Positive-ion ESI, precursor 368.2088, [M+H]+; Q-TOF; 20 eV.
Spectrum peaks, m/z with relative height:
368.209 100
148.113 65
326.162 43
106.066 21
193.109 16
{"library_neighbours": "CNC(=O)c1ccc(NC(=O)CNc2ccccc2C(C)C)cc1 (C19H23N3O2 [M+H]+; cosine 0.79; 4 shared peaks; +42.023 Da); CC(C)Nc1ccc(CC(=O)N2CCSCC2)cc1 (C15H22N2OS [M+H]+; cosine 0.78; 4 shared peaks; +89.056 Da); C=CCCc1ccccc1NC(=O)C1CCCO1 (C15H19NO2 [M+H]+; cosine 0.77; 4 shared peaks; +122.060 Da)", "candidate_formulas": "C20H25N5O2 (+1.9 ppm), C16H30FNO7 (+2.4 ppm), C18H24F3N5 (+8.6 ppm); 35 CHNOPSFCl formulas within 10 ppm", "formula": "C20H25N5O2", "fragments": "326.162 C17H20N5O2+; 193.109 C9H13N4O+; 148.113 C10H14N+; 106.066 C7H8N+", "groups": "amide; aniline nitrogen; nitrile; benzene ring; piperazine", "smiles": "Cc1nc(C#N)c(N2CCN(C(=O)CN(c3ccccc3)C(C)C)CC2)o1"}
